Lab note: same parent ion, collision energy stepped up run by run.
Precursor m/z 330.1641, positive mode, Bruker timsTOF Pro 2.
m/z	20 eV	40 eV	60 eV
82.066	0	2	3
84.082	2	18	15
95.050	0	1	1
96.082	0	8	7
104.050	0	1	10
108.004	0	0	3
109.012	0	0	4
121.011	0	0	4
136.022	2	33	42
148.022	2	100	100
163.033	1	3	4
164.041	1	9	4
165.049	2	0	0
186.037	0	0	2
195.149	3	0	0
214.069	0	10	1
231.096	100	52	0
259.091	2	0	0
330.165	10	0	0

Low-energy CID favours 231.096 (C13H15N2S+), whereas high-energy CID favours 148.022 (C8H6NS+).
Adduct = [M+H]+
Formula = C18H23N3OS
Smiles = O=C(NCC1CC1)C1(NCc2nc3ccccc3s2)CCCC1
